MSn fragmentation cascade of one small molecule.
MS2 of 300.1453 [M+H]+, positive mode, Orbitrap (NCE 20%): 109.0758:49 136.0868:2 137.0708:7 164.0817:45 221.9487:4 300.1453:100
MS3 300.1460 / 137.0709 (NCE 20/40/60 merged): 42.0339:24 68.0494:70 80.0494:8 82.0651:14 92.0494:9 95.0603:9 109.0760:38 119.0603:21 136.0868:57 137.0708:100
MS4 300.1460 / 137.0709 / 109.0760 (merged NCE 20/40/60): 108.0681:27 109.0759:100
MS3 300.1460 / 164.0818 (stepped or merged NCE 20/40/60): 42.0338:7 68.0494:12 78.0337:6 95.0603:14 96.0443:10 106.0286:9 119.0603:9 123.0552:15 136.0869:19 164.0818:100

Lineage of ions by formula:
C15H18N5O2+, minus C8H9N3O gives C7H9N2O+, minus CO gives C6H9N2+
C15H18N5O2+, minus C7H8N2O gives C8H10N3O+
Neutral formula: C15H17N5O2. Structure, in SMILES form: Cc1nn(C)cc1CC(=O)Nc1cn(C)nc1-c1ccco1.
